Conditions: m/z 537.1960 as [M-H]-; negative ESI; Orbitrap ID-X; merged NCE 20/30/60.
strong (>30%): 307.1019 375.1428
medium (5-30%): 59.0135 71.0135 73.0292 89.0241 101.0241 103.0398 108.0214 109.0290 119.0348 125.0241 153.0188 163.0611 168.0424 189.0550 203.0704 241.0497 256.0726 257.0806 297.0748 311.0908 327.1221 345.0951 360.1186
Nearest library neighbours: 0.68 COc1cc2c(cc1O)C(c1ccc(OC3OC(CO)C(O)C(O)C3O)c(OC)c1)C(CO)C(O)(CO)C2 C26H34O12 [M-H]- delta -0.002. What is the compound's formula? C26H34O12. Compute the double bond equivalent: 10.
